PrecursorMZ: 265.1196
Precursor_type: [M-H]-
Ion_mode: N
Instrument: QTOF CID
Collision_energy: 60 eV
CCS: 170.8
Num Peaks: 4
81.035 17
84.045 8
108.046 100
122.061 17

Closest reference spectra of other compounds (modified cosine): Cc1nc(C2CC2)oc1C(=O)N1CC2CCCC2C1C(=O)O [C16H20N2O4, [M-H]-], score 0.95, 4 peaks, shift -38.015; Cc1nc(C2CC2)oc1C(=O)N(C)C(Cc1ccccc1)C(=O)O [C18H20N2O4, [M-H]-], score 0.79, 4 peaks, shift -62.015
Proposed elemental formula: C13H18N2O4
Which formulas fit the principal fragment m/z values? 122.061 C7H8NO-; 108.046 C6H6NO-; 81.035 C5H5O-
What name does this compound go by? (2R)-2-[(2-cyclopropyl-4-methyl-1,3-oxazol-5-yl)formamido]-3-methylbutanoic acid
Identify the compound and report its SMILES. Cc1nc(C2CC2)oc1C(=O)NC(C(=O)O)C(C)C
